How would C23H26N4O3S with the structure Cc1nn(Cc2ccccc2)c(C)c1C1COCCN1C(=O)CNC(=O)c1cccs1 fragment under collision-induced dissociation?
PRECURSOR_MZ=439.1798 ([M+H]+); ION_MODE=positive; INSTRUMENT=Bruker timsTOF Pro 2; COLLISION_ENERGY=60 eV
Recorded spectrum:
peak_mz | INTENSITY | Annotation
86.0602 | 22 | C4H8NO+
91.0544 | 87 | C7H7+
109.0760 | 2 | C6H9N2+
110.9901 | 100 | C5H3OS+
140.0166 | 2 | C6H6NOS+
193.0436 | 4 | C9H9N2OS+
